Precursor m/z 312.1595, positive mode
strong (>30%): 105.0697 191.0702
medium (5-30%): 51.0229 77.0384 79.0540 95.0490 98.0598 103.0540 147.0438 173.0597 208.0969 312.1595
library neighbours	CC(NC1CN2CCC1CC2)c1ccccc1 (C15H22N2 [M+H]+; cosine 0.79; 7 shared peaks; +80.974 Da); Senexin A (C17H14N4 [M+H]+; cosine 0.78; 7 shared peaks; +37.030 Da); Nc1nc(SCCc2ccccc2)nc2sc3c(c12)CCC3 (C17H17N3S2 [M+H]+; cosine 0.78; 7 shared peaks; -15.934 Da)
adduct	[M+H]+
candidate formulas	C19H21NO3 (+0.3 ppm), C12H21N7OS (-1.9 ppm), C14H24F3NOS (-2.7 ppm), C16H22FNO4 (-3.4 ppm), C14H21F4NO2 (+4.4 ppm); 15 CHNOPSFCl formulas within 5 ppm
formula	C19H21NO3
fragments	208.0969 C11H14NO3+, 191.0702 C11H11O3+, 147.0438 C9H7O2+, 105.0697 C8H9+, 51.0229 C4H3+
diagnostic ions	77.0384 = phenyl
smiles	CC(NC(=O)CCC1COc2ccccc2O1)c1ccccc1
instrument	Orbitrap ID-X, MSn scans merged into one pseudo-MS2
collision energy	NCE 20/30/40/60 merged
